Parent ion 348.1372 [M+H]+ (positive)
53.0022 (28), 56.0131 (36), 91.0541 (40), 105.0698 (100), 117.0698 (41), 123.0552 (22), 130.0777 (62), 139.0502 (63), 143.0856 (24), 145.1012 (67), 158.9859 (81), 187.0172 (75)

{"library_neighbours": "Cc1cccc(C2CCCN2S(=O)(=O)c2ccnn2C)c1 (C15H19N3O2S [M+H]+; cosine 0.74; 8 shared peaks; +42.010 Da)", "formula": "C17H21N3O3S", "diagnostic_ions": "91.0541 = benzyl/tropylium", "smiles": "Cc1cccc(C2CCCN2S(=O)(=O)c2cnn3c2OCCC3)c1", "instrument": "Orbitrap ID-X", "collision_energy": "NCE 60%"}
